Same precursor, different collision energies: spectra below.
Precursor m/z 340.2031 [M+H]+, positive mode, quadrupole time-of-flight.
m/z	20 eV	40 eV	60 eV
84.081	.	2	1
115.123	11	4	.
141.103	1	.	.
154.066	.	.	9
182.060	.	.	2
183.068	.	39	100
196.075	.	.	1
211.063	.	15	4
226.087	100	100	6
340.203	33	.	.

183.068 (C12H9NO+) becomes the base peak at high energy, while 226.087 (C14H12NO2+) holds that role at low energy.
Q: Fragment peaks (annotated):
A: 226.087 C14H12NO2+; 211.063 C13H9NO2+; 183.068 C12H9NO+; 115.123 C6H15N2+
Q: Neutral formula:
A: C20H25N3O2
Q: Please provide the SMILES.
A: CNCC1CCN(C(=O)c2ccccc2Nc2cccc(OC)c2)C1
